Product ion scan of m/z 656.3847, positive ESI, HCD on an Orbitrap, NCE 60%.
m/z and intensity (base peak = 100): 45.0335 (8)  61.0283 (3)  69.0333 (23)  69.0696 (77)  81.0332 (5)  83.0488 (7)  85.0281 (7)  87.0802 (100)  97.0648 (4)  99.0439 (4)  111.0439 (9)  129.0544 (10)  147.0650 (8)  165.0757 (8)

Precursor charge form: [M+NH4]+. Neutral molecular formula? C30H54O14. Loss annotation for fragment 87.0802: C25H47NO13. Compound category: Organic acids and derivatives > Peptidomimetics > Depsipeptides. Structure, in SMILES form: C(O)(CO)C(O)C(O)C(O)COC(=O)C(OC(=O)C(OC(=O)C(OC(=O)C(O)C(C)CC)C(C)CC)C(C)CC)C(C)CC.
